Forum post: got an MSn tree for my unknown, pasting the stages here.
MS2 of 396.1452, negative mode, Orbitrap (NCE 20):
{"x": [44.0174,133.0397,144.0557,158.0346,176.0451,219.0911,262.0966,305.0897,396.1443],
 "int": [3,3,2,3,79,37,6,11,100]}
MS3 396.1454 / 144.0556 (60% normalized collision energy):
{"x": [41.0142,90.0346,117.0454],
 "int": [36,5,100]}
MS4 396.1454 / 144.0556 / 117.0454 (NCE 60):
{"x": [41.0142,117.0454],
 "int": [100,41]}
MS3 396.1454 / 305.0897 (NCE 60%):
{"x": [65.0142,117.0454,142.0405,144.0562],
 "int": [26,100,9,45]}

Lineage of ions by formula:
C23H18N5O2-, minus C15H12N2O2 gives C8H6N3-, minus CHN gives C7H5N2-
C23H18N5O2-, minus C7H7 gives C16H11N5O2-
ADDUCT: [M-H]-
FORMULA: C23H19N5O2
SMILES: O=C(NC(Cc1ccccc1)c1nc2ccccc2[nH]1)c1cc(-c2ccco2)[nH]n1
